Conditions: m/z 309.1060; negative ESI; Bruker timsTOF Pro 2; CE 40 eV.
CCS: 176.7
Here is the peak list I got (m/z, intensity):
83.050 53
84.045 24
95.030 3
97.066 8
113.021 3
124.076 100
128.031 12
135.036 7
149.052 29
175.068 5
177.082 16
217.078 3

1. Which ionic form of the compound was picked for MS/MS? [M-H]-
2. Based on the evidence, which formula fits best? C15H16F2N2O3
3. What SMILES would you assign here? c1(F)cccc(F)c1N1CCC(NC(=O)C2(C(=O)O)CC2)C1
